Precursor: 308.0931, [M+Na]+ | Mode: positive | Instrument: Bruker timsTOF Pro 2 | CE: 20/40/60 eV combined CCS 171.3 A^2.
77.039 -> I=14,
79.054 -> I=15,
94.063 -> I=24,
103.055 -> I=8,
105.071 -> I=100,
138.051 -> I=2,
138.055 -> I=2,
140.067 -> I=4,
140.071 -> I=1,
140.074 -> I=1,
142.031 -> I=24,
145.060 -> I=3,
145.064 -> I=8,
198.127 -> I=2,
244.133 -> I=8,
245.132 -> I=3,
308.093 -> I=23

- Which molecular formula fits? C13H19NO4S
- Formula, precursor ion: C13H19NNaO4S+
- Telltale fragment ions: 77.039 = phenyl
- Index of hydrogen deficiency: 5
- Inferred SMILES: CCCN(CC(=O)O)S(=O)(=O)Cc1ccc(C)cc1
